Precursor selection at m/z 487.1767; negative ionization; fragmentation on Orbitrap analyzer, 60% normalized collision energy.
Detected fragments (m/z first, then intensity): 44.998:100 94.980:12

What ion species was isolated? [M+HCOO]-. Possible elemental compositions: C21H26N6O3S (-0.5 ppm), C21H31F5S2 (-0.5 ppm), C17H30F3N4O2PS (+1.3 ppm), C15H27N10O2PS (+1.9 ppm), C23H26F4O4 (+4.0 ppm); 102 CHNOPSFCl formulas within 5 ppm. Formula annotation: C21H26N6O3S. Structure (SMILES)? c1cccc(S(=O)(=O)N2CCCN(c3ccc4nnc(C5CCC5)n4n3)CC2)c1OC.
